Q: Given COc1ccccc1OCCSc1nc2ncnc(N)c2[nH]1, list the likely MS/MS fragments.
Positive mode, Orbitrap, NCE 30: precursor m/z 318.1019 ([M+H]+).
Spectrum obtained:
ABUNDANT [30-100%]: 194.0494 [C7H8N5S+] 166.0182 [C5H4N5S+]. LESS ABUNDANT [5-30%]: 318.1019 [C14H16N5O2S+] 167.0260 [C5H5N5S+]. LOW ABUNDANCE [0-5%]: 182.0495 [C6H8N5S+] 177.0230 [C7H5N4S+] 168.0337 [C5H6N5S+].
